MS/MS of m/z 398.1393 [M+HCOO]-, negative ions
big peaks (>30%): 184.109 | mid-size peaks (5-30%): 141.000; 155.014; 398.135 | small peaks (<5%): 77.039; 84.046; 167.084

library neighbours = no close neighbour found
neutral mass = 353.1409
formula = C16H23N3O4S
fragments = 184.109 C8H14N3O2-, 141.000 C6H5O2S-, 84.046 C4H6NO-
smiles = O=C(NCCCN1CCCC1=O)NCCS(=O)(=O)c1ccccc1
instrument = Bruker timsTOF Pro 2
collision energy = stepped 20/40/60 eV
ccs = 190.0
